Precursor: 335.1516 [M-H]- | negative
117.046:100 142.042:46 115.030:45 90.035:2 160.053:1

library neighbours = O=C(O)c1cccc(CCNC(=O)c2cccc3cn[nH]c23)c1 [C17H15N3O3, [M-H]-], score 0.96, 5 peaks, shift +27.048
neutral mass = 336.1586
candidate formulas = C10H22FN8O2P (+0.4 ppm), C19H20N4O2 (+0.7 ppm), C11H21F5N4O2 (+1.2 ppm), C13H26Cl2N6 (-2.2 ppm), C16H21FN4O3 (-2.7 ppm); 44 CHNOPSFCl formulas within 10 ppm
formula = C19H20N4O2
smiles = CN(C)C(=O)c1cccc(CCNC(=O)c2cccc3cn[nH]c23)c1
name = N-{2-[3-(dimethylcarbamoyl)phenyl]ethyl}-1H-indazole-7-carboxamide
instrument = Bruker timsTOF Pro 2
collision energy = 60 eV
ccs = 179.1
